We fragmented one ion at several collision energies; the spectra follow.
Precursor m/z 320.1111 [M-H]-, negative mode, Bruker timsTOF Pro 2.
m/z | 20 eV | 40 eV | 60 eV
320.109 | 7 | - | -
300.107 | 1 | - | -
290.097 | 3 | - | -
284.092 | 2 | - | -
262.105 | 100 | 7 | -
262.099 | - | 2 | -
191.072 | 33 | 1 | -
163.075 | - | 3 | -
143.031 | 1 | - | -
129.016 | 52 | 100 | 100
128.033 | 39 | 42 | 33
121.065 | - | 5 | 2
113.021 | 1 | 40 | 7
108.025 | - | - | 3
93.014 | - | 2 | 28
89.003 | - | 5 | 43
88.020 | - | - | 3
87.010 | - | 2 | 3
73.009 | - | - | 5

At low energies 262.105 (C15H14F2NO-) dominates the spectrum; 129.016 (C6H3F2O-) does so at high energies.
List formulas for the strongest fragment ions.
262.105 C15H14F2NO-, 191.072 C11H11O3-, 129.016 C6H3F2O-, 113.021 C6H3F2-, 93.014 C6H2F-, 89.003 C6HO-
Identify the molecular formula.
C17H17F2NO3
Report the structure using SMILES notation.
COCc1cccc(CNC(=O)COc2cc(F)cc(F)c2)c1
